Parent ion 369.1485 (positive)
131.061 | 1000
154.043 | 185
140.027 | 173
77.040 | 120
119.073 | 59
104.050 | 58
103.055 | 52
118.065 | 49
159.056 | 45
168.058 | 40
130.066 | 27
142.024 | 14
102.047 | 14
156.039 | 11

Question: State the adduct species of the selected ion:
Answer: [M+H]+
Question: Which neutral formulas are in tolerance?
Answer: C16H30FO2PS2 (+0.9 ppm), C9H24Cl2F2N8O (-1.6 ppm), C20H21ClN4O (+2.3 ppm), C10H24F4N6S2 (-7.5 ppm); 99 CHNOPSFCl formulas within 10 ppm
Question: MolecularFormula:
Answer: C20H21ClN4O
Question: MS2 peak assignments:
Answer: 154.043 C8H9ClN+, 140.027 C7H7ClN+, 131.061 C8H7N2+, 119.073 C8H9N+, 118.065 C8H8N+, 104.050 C7H6N+, 103.055 C8H7+, 77.040 C6H5+
Question: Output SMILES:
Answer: O=C(Cc1ccc2cn[nH]c2c1)N1CCCN(c2ccccc2Cl)CC1
Question: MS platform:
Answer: Bruker timsTOF Pro 2
Question: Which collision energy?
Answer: 60 eV
Question: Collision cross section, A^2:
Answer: 179.8
